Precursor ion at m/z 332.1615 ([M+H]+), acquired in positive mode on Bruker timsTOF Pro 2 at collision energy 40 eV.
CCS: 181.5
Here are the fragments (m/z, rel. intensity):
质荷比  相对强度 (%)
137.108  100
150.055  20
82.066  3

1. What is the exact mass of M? 331.1532
2. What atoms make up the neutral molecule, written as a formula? C17H21N3O4
3. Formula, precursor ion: C17H22N3O4+
4. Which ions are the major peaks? 150.055 C8H8NO2+; 137.108 C8H13N2+
5. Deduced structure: COc1cc(NC(=O)C(C)c2c(C)nn(C)c2C)ccc1C(=O)O
